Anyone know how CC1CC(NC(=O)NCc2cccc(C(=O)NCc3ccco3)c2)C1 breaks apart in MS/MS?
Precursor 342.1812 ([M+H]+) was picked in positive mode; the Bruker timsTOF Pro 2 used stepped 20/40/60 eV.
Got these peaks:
large (>30%): 81.0339 [C5H5O+] / 245.1285 [C14H17N2O2+] | medium (5-30%): 160.0405 [C9H6NO2+] / 86.0966 [C5H12N+] / 177.0665 [C9H9N2O2+] / 98.0969 / 134.0610 [C8H8NO+] / 69.0702 [C5H9+]
CCS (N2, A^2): 188.9
